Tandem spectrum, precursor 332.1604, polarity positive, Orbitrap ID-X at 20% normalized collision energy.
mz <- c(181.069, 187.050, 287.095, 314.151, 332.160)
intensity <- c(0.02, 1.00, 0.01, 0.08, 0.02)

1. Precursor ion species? [M+H]+
2. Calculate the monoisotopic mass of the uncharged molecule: 331.1532
3. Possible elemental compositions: C17H21N3O4 (-0.2 ppm), C17H27ClFNS (-1.7 ppm), C11H27Cl2N5O2 (-3.2 ppm), C18H22FN3S (+3.9 ppm), C18H17N7 (-4.3 ppm); 20 CHNOPSFCl formulas within 5 ppm
4. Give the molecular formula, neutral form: C17H21N3O4
5. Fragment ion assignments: 314.151 C17H20N3O3+; 187.050 C10H7N2O2+
6. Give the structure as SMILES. COCC1(O)CCN(C(=O)c2ccccc2-c2nc(C)no2)CC1
